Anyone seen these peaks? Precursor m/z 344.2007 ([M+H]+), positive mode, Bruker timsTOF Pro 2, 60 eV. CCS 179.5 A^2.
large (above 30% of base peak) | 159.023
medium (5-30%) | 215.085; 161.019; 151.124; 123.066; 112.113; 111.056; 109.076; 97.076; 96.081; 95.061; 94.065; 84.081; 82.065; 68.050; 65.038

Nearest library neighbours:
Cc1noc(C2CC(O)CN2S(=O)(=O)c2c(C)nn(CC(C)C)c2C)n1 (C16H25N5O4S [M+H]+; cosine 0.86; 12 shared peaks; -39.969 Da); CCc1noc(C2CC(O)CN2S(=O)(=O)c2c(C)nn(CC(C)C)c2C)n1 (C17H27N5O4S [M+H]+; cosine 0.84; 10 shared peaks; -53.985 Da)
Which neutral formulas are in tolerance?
C16H29N3O3S (+1.3 ppm), C10H30N7O2PS (+4.3 ppm), C18H30ClNO3 (+5.8 ppm); 35 CHNOPSFCl formulas within 10 ppm
MolecularFormula:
C16H29N3O3S
Fragment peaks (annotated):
109.076 C6H9N2+, 97.076 C5H9N2+, 95.061 C5H7N2+
Proposed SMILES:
Cc1nn(CC(C)C)c(C)c1S(=O)(=O)N1CCCC(C(C)O)C1
Proposed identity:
1-(1-{[3,5-dimethyl-1-(2-methylpropyl)-1H-pyrazol-4-yl]sulfonyl}piperidin-3-yl)ethan-1-ol
